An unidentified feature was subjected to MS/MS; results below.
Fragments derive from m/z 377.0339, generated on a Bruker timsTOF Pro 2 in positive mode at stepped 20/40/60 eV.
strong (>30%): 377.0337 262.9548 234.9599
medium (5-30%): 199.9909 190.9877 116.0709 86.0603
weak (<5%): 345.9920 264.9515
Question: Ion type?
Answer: [M+H]+
Question: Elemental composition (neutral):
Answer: C15H12ClF3N2O2S
Question: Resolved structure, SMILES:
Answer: CNC(=O)C1CN(C(=O)c2sc3cc(C(F)(F)F)ccc3c2Cl)C1
